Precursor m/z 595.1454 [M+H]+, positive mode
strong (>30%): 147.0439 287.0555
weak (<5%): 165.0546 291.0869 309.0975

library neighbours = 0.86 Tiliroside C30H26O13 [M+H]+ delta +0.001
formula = C30H26O13
fragments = 309.0975 C15H17O7+; 291.0869 C15H15O6+; 287.0555 C15H11O6+; 165.0546 C9H9O3+; 147.0439 C9H7O2+
class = Flavonoids / Flavonoid glycosides
groups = ester; phenol; alcohol; glycoside; benzene ring
smiles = O=C(C=Cc1ccc(O)cc1)OCC1OC(Oc2ccc3c(=O)cc(-c4ccc(O)c(O)c4)oc3c2O)C(O)C(O)C1O
instrument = Orbitrap ID-X
collision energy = 20% (normalized)
